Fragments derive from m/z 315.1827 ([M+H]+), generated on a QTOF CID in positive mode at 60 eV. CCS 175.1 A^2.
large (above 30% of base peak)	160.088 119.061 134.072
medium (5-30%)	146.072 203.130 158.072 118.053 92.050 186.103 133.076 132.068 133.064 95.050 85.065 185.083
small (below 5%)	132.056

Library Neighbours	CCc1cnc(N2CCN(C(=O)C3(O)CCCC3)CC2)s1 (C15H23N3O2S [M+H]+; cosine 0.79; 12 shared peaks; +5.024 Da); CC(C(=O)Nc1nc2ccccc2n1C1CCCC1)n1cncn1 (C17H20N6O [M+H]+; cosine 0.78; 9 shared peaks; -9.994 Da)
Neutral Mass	314.1743
Formula	C17H22N4O2
Fragments	203.130 C11H15N4+; 160.088 C9H10N3+; 146.072 C8H8N3+; 134.072 C7H8N3+; 119.061 C7H7N2+
Smiles	O=C(N1CCN(c2nc3ccccc3[nH]2)CC1)C1(O)CCCC1
